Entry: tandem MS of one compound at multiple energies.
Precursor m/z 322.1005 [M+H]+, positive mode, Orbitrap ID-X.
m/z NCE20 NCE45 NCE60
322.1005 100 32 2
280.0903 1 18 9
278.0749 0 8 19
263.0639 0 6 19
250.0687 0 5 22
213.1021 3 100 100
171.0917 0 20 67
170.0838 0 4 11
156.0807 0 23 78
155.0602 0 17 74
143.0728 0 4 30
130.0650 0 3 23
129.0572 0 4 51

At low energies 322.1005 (C18H16N3OS+) dominates the spectrum; 213.1021 (C13H13N2O+) does so at high energies.
{"fragments": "280.0903 C16H14N3S+; 278.0749 C16H12N3S+; 263.0639 C16H11N2S+; 250.0687 C16H12NS+; 213.1021 C13H13N2O+; 171.0917 C11H11N2+; 170.0838 C11H10N2+; 156.0807 C11H10N+", "formula": "C18H15N3OS", "smiles": "n1cccc2cc(C3CC(c4cccs4)=NN3C(C)=O)ccc12"}
